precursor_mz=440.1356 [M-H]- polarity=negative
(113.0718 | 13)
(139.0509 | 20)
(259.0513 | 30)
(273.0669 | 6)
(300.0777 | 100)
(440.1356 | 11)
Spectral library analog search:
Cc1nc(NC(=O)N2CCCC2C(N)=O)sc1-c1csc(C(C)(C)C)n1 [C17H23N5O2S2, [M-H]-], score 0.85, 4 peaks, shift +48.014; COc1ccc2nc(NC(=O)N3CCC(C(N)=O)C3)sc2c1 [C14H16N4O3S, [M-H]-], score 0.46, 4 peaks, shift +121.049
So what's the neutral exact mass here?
441.1446
Empirical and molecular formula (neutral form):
C19H22F3N5O2S
Any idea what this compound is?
alpelisib
In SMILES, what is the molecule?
Cc1nc(NC(=O)N2CCCC2C(N)=O)sc1-c1ccnc(C(C)(C)C(F)(F)F)c1
Which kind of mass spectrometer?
Orbitrap ID-X
Which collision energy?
NCE 30%
